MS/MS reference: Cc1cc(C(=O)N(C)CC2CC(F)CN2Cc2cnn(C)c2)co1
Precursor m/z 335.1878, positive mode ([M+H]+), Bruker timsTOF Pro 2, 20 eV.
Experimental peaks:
335.188 ... 0.69 (C17H24FN4O2+)
304.146 ... 0.11 (C16H19FN3O2+)
253.135 ... 0.10 (C13H18FN2O2+)
239.120 ... 0.03 (C12H16FN2O2+)
203.082 ... 0.26 (C11H11N2O2+)
95.061 ... 1.00
